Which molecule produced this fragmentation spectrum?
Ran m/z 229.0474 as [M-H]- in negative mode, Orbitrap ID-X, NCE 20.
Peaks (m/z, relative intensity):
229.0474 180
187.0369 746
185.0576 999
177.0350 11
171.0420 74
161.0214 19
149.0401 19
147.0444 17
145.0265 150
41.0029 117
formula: C11H9F3O2
smiles: O=C(O)C1(c2cccc(C(F)(F)F)c2)CC1
